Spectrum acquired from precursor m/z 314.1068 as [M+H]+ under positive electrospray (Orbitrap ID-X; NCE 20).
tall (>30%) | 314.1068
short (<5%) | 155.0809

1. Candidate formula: C15H15N5OS
2. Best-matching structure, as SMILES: CCn1nc(C(=O)Nc2nc(-c3cccnc3)cs2)cc1C
